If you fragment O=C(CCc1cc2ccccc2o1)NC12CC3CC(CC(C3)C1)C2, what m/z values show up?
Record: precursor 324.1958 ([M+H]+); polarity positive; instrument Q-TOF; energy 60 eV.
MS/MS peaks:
Major [above 30% of base peak]: 79.055 [C6H7+] 93.071 [C7H9+] 107.086 [C8H11+] 135.118 [C10H15+]
Moderate [5-30%]: 77.039 [C6H5+] 81.071 [C6H9+] 91.055 [C7H7+]
Minor [below 5%]: 105.071 [C8H9+]
